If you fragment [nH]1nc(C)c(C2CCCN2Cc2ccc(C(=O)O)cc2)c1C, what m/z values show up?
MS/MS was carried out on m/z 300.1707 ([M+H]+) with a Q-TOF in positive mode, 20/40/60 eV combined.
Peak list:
[93.0585,8] = C6H7N+
[107.0513,29] = C7H7O+
[108.0817,8] = C7H10N+
[109.0770,16] = C6H9N2+
[135.0450,28] = C8H7O2+
[149.1081,100] = C9H13N2+
[282.1609,21] = C17H20N3O+
[300.1715,80] = C17H22N3O2+
